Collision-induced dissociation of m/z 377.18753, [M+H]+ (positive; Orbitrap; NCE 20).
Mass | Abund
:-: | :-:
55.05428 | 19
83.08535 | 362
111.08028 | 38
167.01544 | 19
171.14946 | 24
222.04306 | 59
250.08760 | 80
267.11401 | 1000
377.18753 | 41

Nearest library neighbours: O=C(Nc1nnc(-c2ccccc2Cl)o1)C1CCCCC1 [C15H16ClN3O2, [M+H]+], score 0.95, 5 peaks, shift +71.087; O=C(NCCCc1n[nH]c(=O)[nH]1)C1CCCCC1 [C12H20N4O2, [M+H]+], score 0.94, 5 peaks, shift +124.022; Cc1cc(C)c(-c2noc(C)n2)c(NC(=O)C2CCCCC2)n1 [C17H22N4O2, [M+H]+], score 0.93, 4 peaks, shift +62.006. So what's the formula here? C20H25FN2O4. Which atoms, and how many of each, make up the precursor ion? C20H26FN2O4+. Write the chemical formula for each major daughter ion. 267.11401 C13H16FN2O3+, 250.08760 C13H13FNO3+, 111.08028 C7H11O+, 83.08535 C6H11+. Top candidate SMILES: c1(F)cc(C(=O)O)ccc1C(=O)N1CCC(NC(=O)C2CCCCC2)CC1.
